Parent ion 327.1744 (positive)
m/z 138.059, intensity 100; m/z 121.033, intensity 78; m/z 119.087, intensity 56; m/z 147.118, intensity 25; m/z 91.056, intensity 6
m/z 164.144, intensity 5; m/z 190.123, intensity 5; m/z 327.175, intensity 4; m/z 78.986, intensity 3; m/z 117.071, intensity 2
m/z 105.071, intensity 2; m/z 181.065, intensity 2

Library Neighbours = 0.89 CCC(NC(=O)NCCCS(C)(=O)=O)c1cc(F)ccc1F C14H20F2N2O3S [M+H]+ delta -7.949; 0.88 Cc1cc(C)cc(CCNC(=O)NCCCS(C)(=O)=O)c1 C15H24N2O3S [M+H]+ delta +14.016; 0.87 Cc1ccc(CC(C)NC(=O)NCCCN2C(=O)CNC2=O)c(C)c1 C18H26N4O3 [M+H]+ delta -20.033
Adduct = [M+H]+
Formula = C16H26N2O3S
Groups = sulfone, urea, benzene ring
Smiles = Cc1cc(C)cc(CC(C)NC(=O)NCCCS(C)(=O)=O)c1
Name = 1-[1-(3,5-dimethylphenyl)propan-2-yl]-3-(3-methanesulfonylpropyl)urea
Instrument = Bruker timsTOF Pro 2
Collision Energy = 20/40/60 eV combined
Ccs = 172.7
